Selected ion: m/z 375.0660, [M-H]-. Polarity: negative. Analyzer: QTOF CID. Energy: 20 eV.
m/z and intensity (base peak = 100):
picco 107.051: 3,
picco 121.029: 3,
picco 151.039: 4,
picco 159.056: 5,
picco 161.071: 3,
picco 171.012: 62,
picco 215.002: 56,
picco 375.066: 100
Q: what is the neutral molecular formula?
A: C17H16N2O6S
Q: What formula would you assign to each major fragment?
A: 215.002 C8H7O5S-; 171.012 C7H7O3S-; 159.056 C9H7N2O-
Q: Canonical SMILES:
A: O=S(=O)(Nc1ccc2c(c1)CCC(=O)N2)c1cc(C(=O)O)ccc1OC
